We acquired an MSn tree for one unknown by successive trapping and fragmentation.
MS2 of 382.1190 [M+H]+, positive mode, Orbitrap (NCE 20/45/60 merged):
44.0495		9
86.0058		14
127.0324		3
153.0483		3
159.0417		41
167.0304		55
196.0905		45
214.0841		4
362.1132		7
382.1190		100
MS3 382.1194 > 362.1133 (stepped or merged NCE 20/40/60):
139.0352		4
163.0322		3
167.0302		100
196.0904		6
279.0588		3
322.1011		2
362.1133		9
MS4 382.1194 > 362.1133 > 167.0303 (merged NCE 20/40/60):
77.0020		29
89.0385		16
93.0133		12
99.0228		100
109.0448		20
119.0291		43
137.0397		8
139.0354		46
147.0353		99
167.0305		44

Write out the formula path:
C18H19F3N3OS+ -(FH)-> C18H18F2N3OS+ -(C9H13N3S)-> C9H5F2O+
FORMULA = C18H18F3N3OS
SMILES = O=C(Cc1ccc(C(F)(F)F)cc1)N1CC2CN(c3nccs3)CC2C1
